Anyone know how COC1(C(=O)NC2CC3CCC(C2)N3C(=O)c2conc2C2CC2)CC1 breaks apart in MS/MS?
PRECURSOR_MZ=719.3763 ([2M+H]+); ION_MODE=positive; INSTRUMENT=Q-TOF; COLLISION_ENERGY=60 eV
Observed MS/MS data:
+++ 30-100%: 136.0405 [C7H6NO2+] / 245.1286 [C14H17N2O2+] / 360.1923 [C19H26N3O4+]
++ 5-30%: 68.0138 [C3H2NO+] / 93.0705 [C7H9+] / 108.0456 [C6H6NO+] / 108.0804 [C7H10N+] / 110.0970 [C7H12N+] / 116.0722 [C5H10NO2+] / 138.0548 [C7H8NO2+] / 153.0657 [C7H9N2O2+] / 156.1029 [C8H14NO2+] / 166.0877 [C9H12NO2+] / 208.1328 [C12H18NO2+] / 225.1595 [C12H21N2O2+]
+ 0-5%: 219.1139 [C12H15N2O2+]
Collision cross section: 260.9
